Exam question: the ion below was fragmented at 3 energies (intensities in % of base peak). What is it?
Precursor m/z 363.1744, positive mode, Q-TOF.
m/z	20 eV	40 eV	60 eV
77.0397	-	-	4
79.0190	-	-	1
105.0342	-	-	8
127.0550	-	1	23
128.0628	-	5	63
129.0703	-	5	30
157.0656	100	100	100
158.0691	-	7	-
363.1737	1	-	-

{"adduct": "[M+H]+", "formula": "C19H26N2O3S", "smiles": "CN(CC1CCCN(Cc2ccc(-c3ccccc3)o2)C1)S(C)(=O)=O"}
